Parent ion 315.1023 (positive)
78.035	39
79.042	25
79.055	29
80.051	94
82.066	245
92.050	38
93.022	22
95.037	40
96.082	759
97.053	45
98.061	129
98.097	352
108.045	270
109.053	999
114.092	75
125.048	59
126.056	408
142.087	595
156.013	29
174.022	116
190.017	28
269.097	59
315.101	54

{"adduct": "[M+H]+", "formula": "C13H18N2O5S", "fragments": "142.087 C7H12NO2+, 109.053 C6H7NO+, 96.082 C6H10N+", "groups": "carboxylic acid, methoxy, sulfonamide, pyridine, piperidine", "smiles": "c1ncc(OC)cc1S(=O)(=O)N1CCCC(C)C1C(=O)O", "instrument": "Bruker timsTOF Pro 2", "collision_energy": "40 eV"}
